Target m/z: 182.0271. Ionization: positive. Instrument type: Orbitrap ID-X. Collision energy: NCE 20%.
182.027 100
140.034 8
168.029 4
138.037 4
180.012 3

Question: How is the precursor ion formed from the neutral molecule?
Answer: [M+H-H2O]+
Question: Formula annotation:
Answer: C8H9NO3S
Question: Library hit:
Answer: 2-(oxolan-2-yl)-1,3-thiazole-5-carboxylic acid
Question: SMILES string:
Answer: O=C(O)c1cnc(C2CCCO2)s1
